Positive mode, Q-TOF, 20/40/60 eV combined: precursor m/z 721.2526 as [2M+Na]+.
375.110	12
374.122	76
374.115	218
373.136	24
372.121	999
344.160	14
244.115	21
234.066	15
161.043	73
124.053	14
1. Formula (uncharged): C16H20ClN5O2
2. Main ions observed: 161.043 C5H6N4NaO+
3. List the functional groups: urea; benzene ring; piperidine; aryl chloride
4. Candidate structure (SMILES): Cn1ncnc1CNC(=O)N1CCC(Oc2ccccc2Cl)CC1
5. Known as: 4-(2-chlorophenoxy)-N-[(1-methyl-1H-1,2,4-triazol-5-yl)methyl]piperidine-1-carboxamide
